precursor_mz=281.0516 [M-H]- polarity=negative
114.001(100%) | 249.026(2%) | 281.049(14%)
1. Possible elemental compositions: C11H11FN4O2S (+0.7 ppm), C10H13ClF2N2O3 (+2.1 ppm), C6H6F4N8O (-4.2 ppm), C12H12FN2O3P (+6.8 ppm), C8H13Cl2FN6 (+9.2 ppm); 46 CHNOPSFCl formulas within 10 ppm
2. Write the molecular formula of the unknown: C11H11FN4O2S
3. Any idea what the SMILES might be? COC(=O)c1cc(F)ccc1CSc1nnc(N)[nH]1
4. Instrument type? Bruker timsTOF Pro 2
5. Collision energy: 20 eV
6. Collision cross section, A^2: 172.6
